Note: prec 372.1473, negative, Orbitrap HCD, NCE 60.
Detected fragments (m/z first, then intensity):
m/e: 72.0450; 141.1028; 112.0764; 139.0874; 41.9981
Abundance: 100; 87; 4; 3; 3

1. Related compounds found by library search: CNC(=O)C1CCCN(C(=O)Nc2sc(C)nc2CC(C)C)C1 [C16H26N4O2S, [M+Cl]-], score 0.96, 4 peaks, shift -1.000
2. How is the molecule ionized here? [M-H]-
3. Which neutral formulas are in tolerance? C15H29F2NO3S2 (-3.0 ppm), C20H24ClN3O2 (-3.0 ppm), C17H27NO6S (-3.6 ppm), C16H20ClN9 (+4.2 ppm); 37 CHNOPSFCl formulas within 5 ppm
4. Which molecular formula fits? C20H24ClN3O2
5. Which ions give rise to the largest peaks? 141.1028 C7H13N2O-; 112.0764 C6H10NO-; 72.0450 C3H6NO-
6. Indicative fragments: 41.9981 = cyanate
7. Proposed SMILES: CNC(=O)C1CCCN(C(=O)NC(C)c2ccc(Cl)c3ccccc23)C1
